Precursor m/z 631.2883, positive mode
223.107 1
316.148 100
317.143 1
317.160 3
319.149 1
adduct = [2M+H]+
formula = C17H21N3OS
fragments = 316.148 C17H22N3OS+
rdbe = 9
instrument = Bruker timsTOF Pro 2
collision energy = 20 eV
ccs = 262.0
